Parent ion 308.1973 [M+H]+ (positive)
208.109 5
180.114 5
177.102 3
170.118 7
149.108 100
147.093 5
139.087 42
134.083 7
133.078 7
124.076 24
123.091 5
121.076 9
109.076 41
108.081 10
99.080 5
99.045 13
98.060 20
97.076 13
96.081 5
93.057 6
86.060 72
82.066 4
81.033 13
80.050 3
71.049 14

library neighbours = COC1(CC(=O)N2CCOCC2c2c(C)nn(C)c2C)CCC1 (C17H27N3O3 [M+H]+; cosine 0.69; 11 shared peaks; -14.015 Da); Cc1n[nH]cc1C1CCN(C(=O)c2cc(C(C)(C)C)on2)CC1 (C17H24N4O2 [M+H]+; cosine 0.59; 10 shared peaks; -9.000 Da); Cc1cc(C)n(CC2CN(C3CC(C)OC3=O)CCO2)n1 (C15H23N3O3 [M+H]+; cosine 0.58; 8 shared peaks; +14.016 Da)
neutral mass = 307.1896
formula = C16H25N3O3
fragments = 149.108 C9H13N2+, 139.087 C7H11N2O+, 124.076 C7H10NO+, 109.076 C6H9N2+, 98.060 C5H8NO+, 97.076 C5H9N2+, 86.060 C4H8NO+, 71.049 C4H7O+
groups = amide; morpholine; pyrazole
smiles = CCOC1CC(C(=O)N2CCOCC2c2c(C)n[nH]c2C)C1
instrument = Bruker timsTOF Pro 2
collision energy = 40 eV
ccs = 182.2
